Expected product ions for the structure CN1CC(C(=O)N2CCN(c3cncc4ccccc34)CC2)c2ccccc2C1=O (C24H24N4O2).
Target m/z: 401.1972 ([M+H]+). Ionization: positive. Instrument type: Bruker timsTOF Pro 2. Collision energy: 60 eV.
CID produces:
{(89.0396,1.00)  (91.0554,0.34)  (117.0343,0.47)  (119.0502,0.61)  (128.0509,0.05)  (132.0452,0.06)  (143.0734,0.05)  (145.0294,0.80)  (157.0773,0.19)  (160.0769,0.24)  (169.0778,0.07)  (171.0927,0.13)  (188.0720,0.07)  (211.1111,0.08)  (212.1182,0.07)  (214.1352,0.08)}
Ion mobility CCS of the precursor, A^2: 185.8
